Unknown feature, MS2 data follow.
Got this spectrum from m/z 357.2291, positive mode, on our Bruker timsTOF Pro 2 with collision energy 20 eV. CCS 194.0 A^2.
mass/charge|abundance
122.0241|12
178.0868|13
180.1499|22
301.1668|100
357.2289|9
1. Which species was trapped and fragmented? [M+H]+
2. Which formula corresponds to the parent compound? C20H28N4O2
3. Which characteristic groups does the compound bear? amide, pyridine, piperidine, pyrazole
4. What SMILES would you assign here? CCn1cc(C2CCN(C(=O)c3cccnc3OCC(C)C)CC2)cn1
5. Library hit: 3-[4-(1-ethyl-1H-pyrazol-4-yl)piperidine-1-carbonyl]-2-(2-methylpropoxy)pyridine
